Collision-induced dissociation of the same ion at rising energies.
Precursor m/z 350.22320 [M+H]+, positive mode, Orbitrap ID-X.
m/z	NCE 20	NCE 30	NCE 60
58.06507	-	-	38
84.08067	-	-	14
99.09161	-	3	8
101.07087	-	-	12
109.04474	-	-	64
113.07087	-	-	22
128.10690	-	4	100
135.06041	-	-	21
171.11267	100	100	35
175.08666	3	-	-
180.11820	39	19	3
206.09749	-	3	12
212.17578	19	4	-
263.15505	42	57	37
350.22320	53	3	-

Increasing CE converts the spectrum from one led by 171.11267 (C8H15N2O2+) to one led by 128.10690 (C7H14NO+).
{"formula": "C19H28FN3O2", "smiles": "CC(CN1CCOCC1)NC(=O)N1CCCC1Cc1ccc(F)cc1"}
